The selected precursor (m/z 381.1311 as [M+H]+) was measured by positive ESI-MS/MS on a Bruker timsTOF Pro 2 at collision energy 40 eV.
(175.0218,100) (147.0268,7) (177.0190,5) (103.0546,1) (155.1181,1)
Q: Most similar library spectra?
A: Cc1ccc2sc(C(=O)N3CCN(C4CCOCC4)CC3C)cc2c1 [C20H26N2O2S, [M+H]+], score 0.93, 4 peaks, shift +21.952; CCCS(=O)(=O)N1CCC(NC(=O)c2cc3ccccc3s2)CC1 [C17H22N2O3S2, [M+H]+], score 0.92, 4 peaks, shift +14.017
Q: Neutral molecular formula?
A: C18H24N2O3S2
Q: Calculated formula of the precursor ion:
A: C18H25N2O3S2+
Q: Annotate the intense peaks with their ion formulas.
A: 175.0218 C10H7OS+; 147.0268 C9H7S+
Q: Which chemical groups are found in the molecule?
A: amide; sulfonamide; benzene ring; piperidine; thiophene
Q: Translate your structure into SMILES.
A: Cc1ccc2sc(C(=O)N3CCCCC3CCNS(C)(=O)=O)cc2c1
Q: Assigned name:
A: N-{2-[1-(5-methyl-1-benzothiophene-2-carbonyl)piperidin-2-yl]ethyl}methanesulfonamide
